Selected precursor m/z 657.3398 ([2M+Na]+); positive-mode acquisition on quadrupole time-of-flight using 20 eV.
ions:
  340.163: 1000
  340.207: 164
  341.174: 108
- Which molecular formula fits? C17H23N3O3
- Note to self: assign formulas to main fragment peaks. 340.163 C17H23N3NaO3+
